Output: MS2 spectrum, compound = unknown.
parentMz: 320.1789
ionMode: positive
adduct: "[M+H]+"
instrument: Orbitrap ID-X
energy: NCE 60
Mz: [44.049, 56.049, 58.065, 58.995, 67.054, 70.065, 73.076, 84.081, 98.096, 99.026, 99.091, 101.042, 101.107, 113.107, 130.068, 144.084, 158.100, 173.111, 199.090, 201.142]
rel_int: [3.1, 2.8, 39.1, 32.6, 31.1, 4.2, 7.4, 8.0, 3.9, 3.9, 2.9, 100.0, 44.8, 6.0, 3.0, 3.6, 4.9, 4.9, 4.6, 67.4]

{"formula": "C17H25N3OS", "smiles": "O=C(Nc1ccccc1)N1CCCN(C2CCSCC2)CC1"}
